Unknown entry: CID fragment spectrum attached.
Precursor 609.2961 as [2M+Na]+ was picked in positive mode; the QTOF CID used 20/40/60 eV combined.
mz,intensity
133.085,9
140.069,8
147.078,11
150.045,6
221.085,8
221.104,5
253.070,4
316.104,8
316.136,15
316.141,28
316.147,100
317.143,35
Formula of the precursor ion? C30H40F2N6NaO4+. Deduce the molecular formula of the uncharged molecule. C15H20FN3O2. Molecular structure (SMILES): CC(NC(N)=O)C(=O)N(CCc1cccc(F)c1)C1CC1. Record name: 2-(carbamoylamino)-N-cyclopropyl-N-[2-(3-fluorophenyl)ethyl]propanamide.
